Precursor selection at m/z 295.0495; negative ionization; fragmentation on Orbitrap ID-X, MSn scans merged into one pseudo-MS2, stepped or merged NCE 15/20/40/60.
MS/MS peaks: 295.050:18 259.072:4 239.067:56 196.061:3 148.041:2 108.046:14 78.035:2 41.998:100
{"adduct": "[M+Cl]-", "neutral_mass": "260.0808", "formula": "C10H13FN2O5", "neutral_losses": "ClH (hydrogen chloride) to 259.072", "class": "Nucleosides, nucleotides, and analogues > Pyrimidine nucleosides > Pyrimidine 2-deoxyribonucleosides", "smiles": "C1(CO)OC(n2ccc(=O)[nH]c2=O)C(C)(F)C1O"}
